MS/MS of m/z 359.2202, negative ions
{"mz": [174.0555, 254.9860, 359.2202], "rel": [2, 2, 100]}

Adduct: [M-H]-
Neutral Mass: 360.2274
Formula: C18H28N6O2
Groups: amide, tertiary amine, morpholine, pyrazole
Smiles: Cn1cc(C(=O)Nc2cnn(CCN3CCOCC3)c2)c(C(C)(C)C)n1
Instrument: Orbitrap ID-X
Collision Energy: NCE 20%
